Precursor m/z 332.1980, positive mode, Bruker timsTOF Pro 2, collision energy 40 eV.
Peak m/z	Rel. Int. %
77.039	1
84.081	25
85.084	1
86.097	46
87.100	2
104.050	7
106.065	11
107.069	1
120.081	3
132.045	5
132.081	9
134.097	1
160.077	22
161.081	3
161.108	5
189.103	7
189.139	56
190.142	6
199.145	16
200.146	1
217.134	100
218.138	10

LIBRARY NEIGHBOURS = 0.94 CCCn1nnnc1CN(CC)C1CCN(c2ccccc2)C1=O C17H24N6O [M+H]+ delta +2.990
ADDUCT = [M+H]+
NEUTRAL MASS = 331.1896
CANDIDATE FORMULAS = C18H25N3O3 (+3.4 ppm), C16H22FN7 (-4.1 ppm), C15H29N3O3S (-6.8 ppm); 24 CHNOPSFCl formulas within 10 ppm
FORMULA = C18H25N3O3
GROUPS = amide, lactam, tertiary amine, benzene ring, morpholine
SMILES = CCN(CC(=O)N1CCOCC1)C1CCN(c2ccccc2)C1=O
